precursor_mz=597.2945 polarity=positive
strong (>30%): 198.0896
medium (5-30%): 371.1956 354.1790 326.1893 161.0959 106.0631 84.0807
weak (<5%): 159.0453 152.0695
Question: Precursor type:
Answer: [2M+Na]+
Question: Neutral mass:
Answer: 287.1521
Question: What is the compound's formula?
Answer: C17H21NO3
Question: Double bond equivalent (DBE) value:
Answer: 8
Question: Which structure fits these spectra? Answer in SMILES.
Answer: Cc1ccccc1C1CC1C(=O)NC(C)(C(=O)O)C1CC1
Question: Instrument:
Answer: Bruker timsTOF Pro 2
Question: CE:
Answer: 60 eV
Question: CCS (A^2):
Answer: 249.0
